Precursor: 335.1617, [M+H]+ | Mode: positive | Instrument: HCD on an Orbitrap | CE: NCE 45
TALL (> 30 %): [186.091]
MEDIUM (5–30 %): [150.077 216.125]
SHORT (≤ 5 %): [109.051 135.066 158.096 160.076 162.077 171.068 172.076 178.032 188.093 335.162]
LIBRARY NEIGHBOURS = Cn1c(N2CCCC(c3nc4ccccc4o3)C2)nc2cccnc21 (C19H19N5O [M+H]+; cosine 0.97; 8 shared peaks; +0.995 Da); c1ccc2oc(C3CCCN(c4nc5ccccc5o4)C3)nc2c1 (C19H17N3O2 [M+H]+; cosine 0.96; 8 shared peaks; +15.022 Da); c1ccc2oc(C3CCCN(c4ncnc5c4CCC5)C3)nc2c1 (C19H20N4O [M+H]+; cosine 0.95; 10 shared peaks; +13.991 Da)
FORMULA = C18H18N6O
FRAGMENTS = 216.125 C11H14N5+, 186.091 C12H12NO+, 160.076 C10H10NO+, 150.077 C6H8N5+
SMILES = c1cccc2nc(C3CCCN(c4nccn5c(C)nnc45)C3)oc12
